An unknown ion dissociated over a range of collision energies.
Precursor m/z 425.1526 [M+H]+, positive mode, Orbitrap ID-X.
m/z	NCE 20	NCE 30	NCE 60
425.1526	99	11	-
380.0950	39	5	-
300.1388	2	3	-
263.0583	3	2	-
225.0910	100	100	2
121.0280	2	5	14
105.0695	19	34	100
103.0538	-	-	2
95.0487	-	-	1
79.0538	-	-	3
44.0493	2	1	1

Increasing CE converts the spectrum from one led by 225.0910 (C15H13O2+) to one led by 105.0695 (C8H9+).
{"fragments": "380.0950 C21H18NO4S+; 225.0910 C15H13O2+; 121.0280 C7H5O2+; 105.0695 C8H9+", "formula": "C23H24N2O4S", "name": "N-{4-[(dimethylamino)sulfonyl]phenyl}-4-(2-phenylethoxy)benzamide", "smiles": "CN(C)S(=O)(=O)c1ccc(NC(=O)c2ccc(OCCc3ccccc3)cc2)cc1"}
